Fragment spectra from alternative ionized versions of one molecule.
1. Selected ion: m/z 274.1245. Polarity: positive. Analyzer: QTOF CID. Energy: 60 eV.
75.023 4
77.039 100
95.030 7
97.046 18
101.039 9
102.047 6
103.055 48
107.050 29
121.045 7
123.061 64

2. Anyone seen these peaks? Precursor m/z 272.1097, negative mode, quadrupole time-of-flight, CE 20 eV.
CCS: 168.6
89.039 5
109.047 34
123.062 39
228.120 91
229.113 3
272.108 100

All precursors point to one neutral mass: 273.1172 from 274.1245 as [M+H]+; 273.1170 from 272.1097 as [M-H]-.
1. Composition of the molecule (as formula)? C16H16FNO2
2. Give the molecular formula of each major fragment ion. from the [M-H]- precursor, 228.120 C15H15FN-; 123.062 C8H8F-; 109.047 C7H6F-; 89.039 C7H5-
3. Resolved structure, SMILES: Cc1ccc(F)c(CNCc2ccc(C(=O)O)cc2)c1
